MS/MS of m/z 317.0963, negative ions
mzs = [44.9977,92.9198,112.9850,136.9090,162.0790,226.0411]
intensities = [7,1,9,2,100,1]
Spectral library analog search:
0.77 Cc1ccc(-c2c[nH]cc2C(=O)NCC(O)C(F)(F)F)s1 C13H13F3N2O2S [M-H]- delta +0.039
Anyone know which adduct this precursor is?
[M-H]-
Elemental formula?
C16H18N2O3S
Report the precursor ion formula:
C16H17N2O3S-
Which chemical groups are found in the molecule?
amide; aniline nitrogen; sulfonamide; benzene ring
Proposed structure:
CNC(=O)Cc1ccc(NS(=O)(=O)Cc2ccccc2)cc1
Instrument:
Orbitrap ID-X
Which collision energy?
NCE 45
